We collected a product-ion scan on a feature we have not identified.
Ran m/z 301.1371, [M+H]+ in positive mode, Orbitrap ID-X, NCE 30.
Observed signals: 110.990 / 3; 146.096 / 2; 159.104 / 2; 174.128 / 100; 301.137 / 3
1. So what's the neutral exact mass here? 300.1296
2. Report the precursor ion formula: C17H21N2OS+
3. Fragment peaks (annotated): 174.128 C12H16N+
4. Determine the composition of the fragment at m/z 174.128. C12H16N+
5. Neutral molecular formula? C17H20N2OS
6. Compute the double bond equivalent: 9
7. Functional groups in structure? amide; aniline nitrogen; benzene ring; thiophene
8. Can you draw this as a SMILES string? O=C(NCCc1ccc2c(c1)CCCN2C)c1cccs1
